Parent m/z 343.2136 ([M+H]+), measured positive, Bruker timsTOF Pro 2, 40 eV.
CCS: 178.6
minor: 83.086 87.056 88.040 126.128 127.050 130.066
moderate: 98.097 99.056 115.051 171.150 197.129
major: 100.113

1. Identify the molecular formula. C19H26N4O2
2. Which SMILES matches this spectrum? c1(CCNC(=O)NC(C)C(=O)N2CCCCC2C)cccc(C#N)c1
